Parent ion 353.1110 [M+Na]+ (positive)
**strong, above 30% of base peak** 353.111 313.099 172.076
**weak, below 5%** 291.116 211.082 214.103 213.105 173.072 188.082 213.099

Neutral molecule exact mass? 330.1214. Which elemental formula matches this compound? C15H20F2N2O2S. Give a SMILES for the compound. CSC(C)C(=O)NC1CCN(c2ccccc2OC(F)F)C1. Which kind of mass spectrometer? Bruker timsTOF Pro 2. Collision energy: 20/40/60 eV combined. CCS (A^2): 176.4.
